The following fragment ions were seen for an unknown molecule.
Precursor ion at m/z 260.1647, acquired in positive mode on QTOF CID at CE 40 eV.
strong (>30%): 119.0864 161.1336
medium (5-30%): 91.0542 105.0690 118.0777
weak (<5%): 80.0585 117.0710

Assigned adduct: [M+H-NH3]+. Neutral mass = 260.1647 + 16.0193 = 276.1840 Da.
Formula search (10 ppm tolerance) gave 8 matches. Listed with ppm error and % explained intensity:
C16H24N2O2 +0.7 ppm, 95%
C9H24N8S -1.8 ppm, 42%
C9H21FN8O +6.3 ppm, 92%
C14H23F3N2 +9.6 ppm, 92%
Fragment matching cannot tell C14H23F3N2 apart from C16H24N2O2; the correct formula is C16H24N2O2 (+0.7 ppm, RDBE 6).
Breaking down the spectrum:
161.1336 C12H17+, loss of C4H5NO2
119.0864 C9H11+, loss of C7H11NO2
118.0777 C9H10+, loss of C7H12NO2
105.0690 C8H9+, loss of C8H13NO2
91.0542 C7H7+, loss of C9H15NO2; benzyl/tropylium
Proposed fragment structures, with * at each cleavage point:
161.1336 *C(C)c1ccc(CC(C)C)cc1
105.0690 *c1ccc(C(*)C)cc1
91.0542 *Cc1ccc(*)cc1
Correct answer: CC(C)Cc1ccc(C(C)C(=O)NC(C)C(N)=O)cc1 with formula C16H24N2O2
